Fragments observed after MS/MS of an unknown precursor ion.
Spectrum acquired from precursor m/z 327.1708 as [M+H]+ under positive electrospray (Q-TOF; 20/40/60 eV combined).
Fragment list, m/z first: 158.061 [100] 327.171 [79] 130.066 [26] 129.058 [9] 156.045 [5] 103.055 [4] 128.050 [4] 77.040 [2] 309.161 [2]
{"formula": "C19H22N2O3", "smiles": "O=C(c1cccc2ncccc12)N1CCC(O)C2(CCOCC2)C1"}
